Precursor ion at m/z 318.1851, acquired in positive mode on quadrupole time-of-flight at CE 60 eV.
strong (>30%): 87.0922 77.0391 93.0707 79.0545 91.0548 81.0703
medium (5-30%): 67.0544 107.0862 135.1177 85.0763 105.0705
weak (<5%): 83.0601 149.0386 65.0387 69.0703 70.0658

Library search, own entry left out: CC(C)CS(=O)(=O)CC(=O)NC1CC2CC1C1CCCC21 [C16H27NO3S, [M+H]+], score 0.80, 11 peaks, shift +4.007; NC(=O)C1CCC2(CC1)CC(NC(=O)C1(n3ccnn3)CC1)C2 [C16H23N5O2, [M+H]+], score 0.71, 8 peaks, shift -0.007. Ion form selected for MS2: [M+H]+. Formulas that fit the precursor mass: C14H25ClFN5 (-1.3 ppm), C14H27N3O3S (+1.6 ppm), C15H28NO4P (+7.0 ppm), C16H25F2NO3 (-7.7 ppm), C12H26F3N3OS (+9.3 ppm); 20 CHNOPSFCl formulas within 10 ppm. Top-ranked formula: C14H27N3O3S. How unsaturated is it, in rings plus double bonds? 3. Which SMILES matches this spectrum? NS(=O)(=O)N1CCN(C(=O)CCCC2CCCCC2)CC1.
